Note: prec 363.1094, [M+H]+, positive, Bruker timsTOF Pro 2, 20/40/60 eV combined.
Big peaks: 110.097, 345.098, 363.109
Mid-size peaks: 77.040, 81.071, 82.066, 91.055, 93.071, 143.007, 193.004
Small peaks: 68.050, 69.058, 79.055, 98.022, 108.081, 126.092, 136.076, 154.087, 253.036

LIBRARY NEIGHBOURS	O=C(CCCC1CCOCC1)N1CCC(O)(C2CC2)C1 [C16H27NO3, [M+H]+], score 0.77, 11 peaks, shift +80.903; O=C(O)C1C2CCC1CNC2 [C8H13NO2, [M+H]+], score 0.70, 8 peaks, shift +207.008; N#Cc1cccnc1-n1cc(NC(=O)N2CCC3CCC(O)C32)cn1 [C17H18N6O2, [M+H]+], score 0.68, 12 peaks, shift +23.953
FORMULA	C16H18ClF3N2O2
NEUTRAL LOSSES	H2O (water) to 345.098
DIAGNOSTIC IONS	91.055 = benzyl/tropylium
SMILES	O=C(NC(c1ccc(Cl)cc1)C(F)(F)F)N1CCC2CCC(O)C21
